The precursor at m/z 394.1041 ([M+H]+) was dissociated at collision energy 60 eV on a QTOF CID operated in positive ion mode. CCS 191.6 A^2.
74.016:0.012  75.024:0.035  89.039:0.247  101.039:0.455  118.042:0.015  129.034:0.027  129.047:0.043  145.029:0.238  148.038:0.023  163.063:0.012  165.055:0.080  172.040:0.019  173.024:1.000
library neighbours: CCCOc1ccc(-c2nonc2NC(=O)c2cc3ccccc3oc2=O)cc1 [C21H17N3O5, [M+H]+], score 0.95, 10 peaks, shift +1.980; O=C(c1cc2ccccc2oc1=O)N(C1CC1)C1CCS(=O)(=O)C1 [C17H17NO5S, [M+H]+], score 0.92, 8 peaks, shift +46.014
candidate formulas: C16H11F4N7O (+1.8 ppm), C20H15N3O6 (+1.9 ppm), C12H20ClN7O4S (-4.5 ppm); 160 CHNOPSFCl formulas within 10 ppm
formula: C20H15N3O6
fragments: 173.024 C10H5O3+; 101.039 C8H5+; 89.039 C7H5+
smiles: COc1ccc(-c2nonc2NC(=O)c2cc3ccccc3oc2=O)cc1OC
